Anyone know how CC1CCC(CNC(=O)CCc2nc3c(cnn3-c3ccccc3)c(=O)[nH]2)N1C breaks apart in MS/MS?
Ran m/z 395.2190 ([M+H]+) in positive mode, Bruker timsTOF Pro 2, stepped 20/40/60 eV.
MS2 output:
(395.2200, 100) <C21H27N6O2+>; (112.1127, 90) <C7H14N+>; (267.0885, 50) <C14H11N4O2+>; (239.0935, 37) <C13H11N4O+>; (129.1392, 29) <C7H17N2+>; (377.2093, 12) <C21H25N6O+>; (186.0671, 11); (98.0969, 6) <C6H12N+>; (158.0717, 5); (169.0403, 4); (249.0779, 4) <C14H9N4O+>; (196.0872, 3); (198.0670, 3); (70.0656, 3) <C4H8N+>; (209.0587, 3); (131.0611, 2); (119.0608, 2) <C7H7N2+>; (84.0811, 2) <C5H10N+>
